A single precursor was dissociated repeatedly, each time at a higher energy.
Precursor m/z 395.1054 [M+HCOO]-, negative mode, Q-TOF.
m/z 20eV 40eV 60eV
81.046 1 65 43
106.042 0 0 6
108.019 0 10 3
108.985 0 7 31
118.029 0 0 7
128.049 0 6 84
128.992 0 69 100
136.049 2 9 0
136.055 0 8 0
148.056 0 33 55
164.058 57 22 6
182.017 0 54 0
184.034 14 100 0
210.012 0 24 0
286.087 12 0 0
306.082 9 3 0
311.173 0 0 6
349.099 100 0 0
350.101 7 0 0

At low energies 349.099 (C15H15ClFN6O-) dominates the spectrum; 128.992 (C6H3ClF-) does so at high energies.
{"fragments": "349.099 C15H15ClFN6O-; 184.034 C9H8ClFN-; 182.017 C9H6ClFN-; 164.058 C6H6N5O-; 148.056 C9H7FN-; 128.992 C6H3ClF-; 128.049 C9H6N-; 108.985 C6H2Cl-", "formula": "C15H16ClFN6O", "smiles": "O=C(NCc1nnnn1C1CC1)NC1CC1c1ccc(Cl)c(F)c1"}
